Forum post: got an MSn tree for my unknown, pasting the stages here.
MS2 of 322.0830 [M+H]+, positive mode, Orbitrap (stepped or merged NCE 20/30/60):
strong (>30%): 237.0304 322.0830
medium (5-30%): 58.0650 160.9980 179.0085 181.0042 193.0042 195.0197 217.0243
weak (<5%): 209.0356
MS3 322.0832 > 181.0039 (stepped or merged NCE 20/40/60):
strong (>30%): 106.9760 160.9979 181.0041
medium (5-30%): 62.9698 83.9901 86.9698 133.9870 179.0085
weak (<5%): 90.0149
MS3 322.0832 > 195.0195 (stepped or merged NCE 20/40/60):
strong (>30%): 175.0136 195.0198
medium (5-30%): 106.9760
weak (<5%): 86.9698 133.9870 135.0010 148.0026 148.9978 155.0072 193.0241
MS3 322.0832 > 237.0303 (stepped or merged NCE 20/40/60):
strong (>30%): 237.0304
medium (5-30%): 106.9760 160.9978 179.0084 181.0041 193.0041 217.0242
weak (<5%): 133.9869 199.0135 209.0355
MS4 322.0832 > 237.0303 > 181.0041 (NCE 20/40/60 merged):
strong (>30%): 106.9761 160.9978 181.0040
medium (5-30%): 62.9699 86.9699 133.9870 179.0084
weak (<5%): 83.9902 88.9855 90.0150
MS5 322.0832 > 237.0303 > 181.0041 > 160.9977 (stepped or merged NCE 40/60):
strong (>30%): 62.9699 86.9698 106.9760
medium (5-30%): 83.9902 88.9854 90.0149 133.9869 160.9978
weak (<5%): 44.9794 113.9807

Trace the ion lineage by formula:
C12H15F3N3O2S+ -(C7H11NO2)-> C5H4F3N2S+
C12H15F3N3O2S+ -(C6H9NO2)-> C6H6F3N2S+
C12H15F3N3O2S+ -(C4H7NO)-> C8H8F3N2OS+ -(C3H4O)-> C5H4F3N2S+ -(FH)-> C5H3F2N2S+
{"formula": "C12H14F3N3O2S", "smiles": "O=C(NC1CC1)C1CN(c2nc(C(F)(F)F)cs2)CCO1"}
